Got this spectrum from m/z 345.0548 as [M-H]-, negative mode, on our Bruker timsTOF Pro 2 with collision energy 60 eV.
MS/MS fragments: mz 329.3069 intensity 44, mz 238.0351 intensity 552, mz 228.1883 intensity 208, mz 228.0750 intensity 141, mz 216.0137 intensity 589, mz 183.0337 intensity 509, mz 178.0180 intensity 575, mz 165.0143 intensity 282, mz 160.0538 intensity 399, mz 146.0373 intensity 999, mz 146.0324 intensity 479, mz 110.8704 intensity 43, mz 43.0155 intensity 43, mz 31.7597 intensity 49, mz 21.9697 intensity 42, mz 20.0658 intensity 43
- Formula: C16H14N2O5S
- Assign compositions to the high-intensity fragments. 165.0143 C7H5N2OS-; 160.0538 C10H8O2-; 146.0373 C9H6O2-
- Give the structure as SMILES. COc1cccc2c1OCC(C(=O)NCc1nc(C(=O)O)cs1)=C2
